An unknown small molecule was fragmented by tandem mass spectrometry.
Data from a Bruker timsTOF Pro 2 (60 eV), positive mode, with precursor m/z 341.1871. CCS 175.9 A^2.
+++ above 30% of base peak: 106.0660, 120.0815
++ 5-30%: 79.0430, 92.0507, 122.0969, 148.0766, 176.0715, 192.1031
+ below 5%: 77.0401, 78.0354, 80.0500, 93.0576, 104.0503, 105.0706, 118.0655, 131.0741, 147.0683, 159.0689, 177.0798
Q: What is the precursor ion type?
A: [M+H]+
Q: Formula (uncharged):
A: C20H24N2O3
Q: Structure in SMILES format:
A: c1c2c(cc(OC)c1OC)CN(C(=O)C(C)(C)c1cccnc1)CC2
